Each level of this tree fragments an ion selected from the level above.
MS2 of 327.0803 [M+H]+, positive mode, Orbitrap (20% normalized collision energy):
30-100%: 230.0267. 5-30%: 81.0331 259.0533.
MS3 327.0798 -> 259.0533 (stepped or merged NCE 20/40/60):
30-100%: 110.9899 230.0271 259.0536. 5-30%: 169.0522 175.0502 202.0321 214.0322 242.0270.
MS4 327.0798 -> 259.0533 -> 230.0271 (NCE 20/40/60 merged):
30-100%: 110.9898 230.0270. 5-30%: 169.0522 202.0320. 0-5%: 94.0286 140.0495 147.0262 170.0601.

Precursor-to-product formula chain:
C17H15N2O3S+ -(C4H4O)-> C13H11N2O2S+ -(CH3N)-> C12H8NO2S+
Molecular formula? C17H14N2O3S
Elucidated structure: O=C(NCc1ccco1)c1cccc(NC(=O)c2cccs2)c1
